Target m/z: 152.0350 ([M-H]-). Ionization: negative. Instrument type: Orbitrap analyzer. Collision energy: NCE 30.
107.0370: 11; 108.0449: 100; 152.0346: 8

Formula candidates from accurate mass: C5H9F2NS (-0.7 ppm), C7H7NO3 (-2.1 ppm)
Identify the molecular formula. C7H7NO3
Loss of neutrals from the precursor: CO2 (carbon dioxide) to 108.0449
Superclass/class: Benzenoids > Benzene and substituted derivatives > Benzoic acids and derivatives
Moieties: carboxylic acid; phenol; aniline nitrogen; benzene ring
Proposed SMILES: OC(=O)c1cc(N)ccc1O
Name: 5-Aminosalicylic acid
